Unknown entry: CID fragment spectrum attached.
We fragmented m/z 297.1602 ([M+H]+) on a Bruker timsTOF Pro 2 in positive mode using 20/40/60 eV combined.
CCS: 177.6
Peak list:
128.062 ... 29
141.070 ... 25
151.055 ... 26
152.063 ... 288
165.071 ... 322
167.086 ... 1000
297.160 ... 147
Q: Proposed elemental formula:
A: C18H20N2O2
Q: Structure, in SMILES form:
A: NC(=O)C1CN(Cc2cccc(-c3ccccc3)c2)CCO1
